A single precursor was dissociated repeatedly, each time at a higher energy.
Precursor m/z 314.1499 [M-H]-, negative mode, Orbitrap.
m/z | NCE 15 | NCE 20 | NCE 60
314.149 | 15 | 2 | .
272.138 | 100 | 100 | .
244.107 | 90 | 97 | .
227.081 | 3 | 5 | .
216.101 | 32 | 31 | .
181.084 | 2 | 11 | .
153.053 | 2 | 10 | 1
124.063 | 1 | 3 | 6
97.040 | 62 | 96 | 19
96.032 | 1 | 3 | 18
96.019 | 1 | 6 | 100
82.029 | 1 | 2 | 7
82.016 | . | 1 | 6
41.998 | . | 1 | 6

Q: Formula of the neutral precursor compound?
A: C17H21N3O3
Q: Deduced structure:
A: c1ccc(CC(NC(=O)C(C)C)C(=O)Nc2cc(C)on2)cc1
